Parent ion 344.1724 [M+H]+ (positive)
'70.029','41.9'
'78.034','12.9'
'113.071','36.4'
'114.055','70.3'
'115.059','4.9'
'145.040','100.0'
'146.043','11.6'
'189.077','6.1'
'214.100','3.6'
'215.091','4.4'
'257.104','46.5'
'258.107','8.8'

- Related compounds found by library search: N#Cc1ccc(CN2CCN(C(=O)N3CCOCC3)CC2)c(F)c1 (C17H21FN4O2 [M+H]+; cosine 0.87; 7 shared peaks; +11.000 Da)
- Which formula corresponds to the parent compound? C17H21N5O3
- Major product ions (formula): 257.104 C13H13N4O2+, 145.040 C8H5N2O+, 114.055 C5H8NO2+
- Write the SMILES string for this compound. O=C(N1CCOCC1)N1CCN(c2cc(=O)n3ccccc3n2)CC1
- Instrument: Bruker timsTOF Pro 2
- Which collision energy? 40 eV
- Collision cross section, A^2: 176.4
